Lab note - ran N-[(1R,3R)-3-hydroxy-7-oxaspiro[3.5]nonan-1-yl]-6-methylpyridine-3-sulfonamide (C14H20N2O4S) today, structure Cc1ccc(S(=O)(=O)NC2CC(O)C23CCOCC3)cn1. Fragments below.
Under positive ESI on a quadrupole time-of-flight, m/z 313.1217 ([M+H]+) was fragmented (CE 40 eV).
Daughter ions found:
[67.054,9] (C5H7+); [77.039,14] (C6H5+); [79.054,9] (C6H7+); [91.054,14] (C7H7+); [92.049,43] (C6H6N+); [93.057,42] (C6H7N+); [93.070,11] (C7H9+); [94.066,6] (C6H8N+); [95.085,7] (C7H11+); [110.061,8] (C6H8NO+); [173.038,100] (C6H9N2O2S+); [175.036,8]
CCS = 172.2
